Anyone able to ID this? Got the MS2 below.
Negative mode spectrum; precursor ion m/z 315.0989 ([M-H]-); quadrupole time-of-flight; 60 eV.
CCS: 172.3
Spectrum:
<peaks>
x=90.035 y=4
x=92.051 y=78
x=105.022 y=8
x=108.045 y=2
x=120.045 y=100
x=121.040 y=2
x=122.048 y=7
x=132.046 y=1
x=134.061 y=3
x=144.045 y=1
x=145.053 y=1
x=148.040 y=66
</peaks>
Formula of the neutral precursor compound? C16H16N2O5. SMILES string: Cc1cc(OCC(=O)O)ccc1NC(=O)c1cc(C2CC2)no1.
